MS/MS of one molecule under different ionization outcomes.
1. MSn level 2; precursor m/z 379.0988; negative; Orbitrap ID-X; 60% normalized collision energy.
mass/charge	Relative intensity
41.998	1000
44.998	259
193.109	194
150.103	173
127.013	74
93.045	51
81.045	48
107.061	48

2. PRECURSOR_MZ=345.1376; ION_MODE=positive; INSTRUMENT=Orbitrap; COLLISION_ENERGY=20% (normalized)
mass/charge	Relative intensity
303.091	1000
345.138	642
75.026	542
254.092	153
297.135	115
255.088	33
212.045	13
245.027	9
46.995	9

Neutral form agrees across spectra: 344.1294 from 379.0988 as [M+Cl]-, 344.1303 from 345.1376 as [M+H]+.
FORMULA: C17H20N4O2S
FRAGMENTS: from the [M+Cl]- precursor, 41.998 CNO-
SMILES: CSCCNC(=O)c1cc(-c2ccco2)nc2c1cnn2C(C)C
